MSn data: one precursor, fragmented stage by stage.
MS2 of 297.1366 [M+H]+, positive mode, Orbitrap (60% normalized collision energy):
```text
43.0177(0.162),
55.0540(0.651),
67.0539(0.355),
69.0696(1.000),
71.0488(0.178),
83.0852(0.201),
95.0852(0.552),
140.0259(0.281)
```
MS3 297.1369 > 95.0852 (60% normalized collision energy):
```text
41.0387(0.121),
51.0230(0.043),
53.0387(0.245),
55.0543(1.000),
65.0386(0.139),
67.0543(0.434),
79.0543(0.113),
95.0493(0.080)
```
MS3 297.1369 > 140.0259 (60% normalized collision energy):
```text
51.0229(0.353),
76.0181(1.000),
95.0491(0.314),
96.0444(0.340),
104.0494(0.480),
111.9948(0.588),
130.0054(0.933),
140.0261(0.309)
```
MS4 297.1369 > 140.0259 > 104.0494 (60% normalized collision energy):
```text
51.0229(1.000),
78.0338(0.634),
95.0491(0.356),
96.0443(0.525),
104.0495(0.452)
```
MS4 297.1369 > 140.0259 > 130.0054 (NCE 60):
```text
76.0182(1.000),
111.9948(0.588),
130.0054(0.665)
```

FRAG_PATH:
C15H22ClN2O2+ -(C8H11ClN2O2)-> C7H11+
C15H22ClN2O2+ -(C8H15NO2)-> C7H7ClN+ -(ClH)-> C7H6N+
{"formula": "C15H21ClN2O2", "name": "N-[(1S)-1-(5-chloropyridin-2-yl)ethyl]-4-ethyloxane-4-carboxamide", "smiles": "CC(NC(=O)C1(CC)CCOCC1)c1ccc(Cl)cn1"}
